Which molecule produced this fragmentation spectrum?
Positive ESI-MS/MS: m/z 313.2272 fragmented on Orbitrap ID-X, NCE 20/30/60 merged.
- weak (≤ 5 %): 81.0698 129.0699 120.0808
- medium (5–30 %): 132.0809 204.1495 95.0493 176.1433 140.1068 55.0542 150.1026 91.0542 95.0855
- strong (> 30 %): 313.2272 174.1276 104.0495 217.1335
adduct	[M+H]+
neutral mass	312.2202
precursor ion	C20H29N2O+
fragments	217.1335 C13H17N2O+; 176.1433 C12H18N+; 174.1276 C12H16N+; 140.1068 C8H14NO+; 132.0809 C9H10N+; 104.0495 C7H6N+; 95.0493 C6H7O+; 55.0542 C4H7+
formula	C20H28N2O
rdbe	8
groups	amide; benzene ring
smiles	CCCCCC(=NNC(=O)C1C2CCCCC21)c1ccccc1
